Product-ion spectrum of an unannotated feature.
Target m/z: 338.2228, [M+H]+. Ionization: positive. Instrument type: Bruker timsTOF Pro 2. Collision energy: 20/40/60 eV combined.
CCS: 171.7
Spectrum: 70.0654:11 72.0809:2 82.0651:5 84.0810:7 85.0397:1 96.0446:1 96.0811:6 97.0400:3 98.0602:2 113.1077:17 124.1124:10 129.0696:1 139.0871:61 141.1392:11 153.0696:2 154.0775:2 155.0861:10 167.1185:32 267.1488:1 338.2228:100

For [M+H]+ the neutral molecule weighs 338.2228 - 1.0073 = 337.2155.
The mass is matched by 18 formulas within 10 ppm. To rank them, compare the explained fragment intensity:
C11H25F2N9O +1.5 ppm, 99%
C21H27N3O +0.3 ppm, 97%
C18H28FN3O2 -3.1 ppm, 91%
C18H31N3OS -9.7 ppm, 91%
C14H24FN9 +4.9 ppm, 43%
Rather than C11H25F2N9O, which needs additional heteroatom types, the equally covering C21H27N3O is selected (+0.3 ppm, RDBE 10).
Assign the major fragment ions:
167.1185 C9H15N2O+, loss of C12H13N
155.0861 C12H11+, loss of C9H17N3O
141.1392 C8H17N2+, loss of C13H11NO
139.0871 C7H11N2O+, loss of C14H17N
124.1124 C8H14N+, loss of C13H14N2O
113.1077 C6H13N2+, loss of C15H15NO
96.0811 C6H10N+, loss of C15H18N2O
84.0810 C5H10N+, loss of C16H18N2O
70.0654 C4H8N+, loss of C17H20N2O; pyrrolinium (proline/pyrrolidine immonium)
Which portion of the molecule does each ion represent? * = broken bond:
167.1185 *C(=O)N1CCC(N2CCCC2)C1
155.0861 *CCc1cccc2ccccc12
141.1392 *N1CCC(N2CCCC2)C1
139.0871 *CCNC(=O)N1CCC(*)C1
Record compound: N-[2-(naphthalen-1-yl)ethyl]-[1,3'-bipyrrolidine]-1'-carboxamide [C21H27N3O] O=C(NCCc1cccc2ccccc12)N1CCC(N2CCCC2)C1
